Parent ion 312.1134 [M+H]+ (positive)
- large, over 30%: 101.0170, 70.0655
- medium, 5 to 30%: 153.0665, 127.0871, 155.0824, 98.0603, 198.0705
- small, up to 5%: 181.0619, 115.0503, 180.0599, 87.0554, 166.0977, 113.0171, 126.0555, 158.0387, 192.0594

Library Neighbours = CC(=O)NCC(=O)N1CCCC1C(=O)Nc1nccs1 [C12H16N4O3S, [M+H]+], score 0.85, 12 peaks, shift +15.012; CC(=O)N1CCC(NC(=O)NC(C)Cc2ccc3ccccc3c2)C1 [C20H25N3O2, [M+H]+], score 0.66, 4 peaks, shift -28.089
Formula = C12H17N5O3S
Precursor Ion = C12H18N5O3S+
Fragments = 153.0665 C7H9N2O2+; 101.0170 C3H5N2S+; 70.0655 C4H8N+
Smiles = CNC(=O)NCC(=O)N1CCCC1C(=O)Nc1nccs1
Instrument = Bruker timsTOF Pro 2
Collision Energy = 40 eV
Ccs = 163.9
